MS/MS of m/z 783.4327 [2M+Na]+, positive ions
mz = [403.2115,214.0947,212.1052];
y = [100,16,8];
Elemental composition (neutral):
C22H28N4O2
Elemental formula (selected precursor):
C44H56N8NaO4+
Output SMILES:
COc1ccc2c(c1)C1(CC1)CN(C(=O)Nc1cc(C)n(C(C)C3CC3)n1)C2
Instrument:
Bruker timsTOF Pro 2
Which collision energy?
60 eV
Collision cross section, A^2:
285.9
